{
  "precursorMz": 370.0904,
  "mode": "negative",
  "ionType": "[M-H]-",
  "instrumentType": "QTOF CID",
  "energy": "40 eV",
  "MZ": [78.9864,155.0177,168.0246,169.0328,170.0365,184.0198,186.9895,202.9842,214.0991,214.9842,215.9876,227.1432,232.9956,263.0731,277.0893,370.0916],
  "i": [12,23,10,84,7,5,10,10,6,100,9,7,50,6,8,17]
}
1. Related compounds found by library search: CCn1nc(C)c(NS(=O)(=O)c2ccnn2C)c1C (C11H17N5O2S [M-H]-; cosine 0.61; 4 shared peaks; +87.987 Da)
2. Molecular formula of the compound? C15H21N3O4S2
3. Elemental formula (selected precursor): C15H20N3O4S2-
4. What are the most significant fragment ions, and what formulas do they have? 232.9956 C8H9O4S2-; 214.9842 C8H7O3S2-; 202.9842 C7H7O3S2-; 186.9895 C7H7O2S2-; 169.0328 C8H9O2S-; 168.0246 C6H6N3OS-; 155.0177 C7H7O2S-; 78.9864 CH3O2S-
5. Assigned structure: CCn1nc(C)c(NS(=O)(=O)c2cc(S(C)(=O)=O)ccc2C)c1C
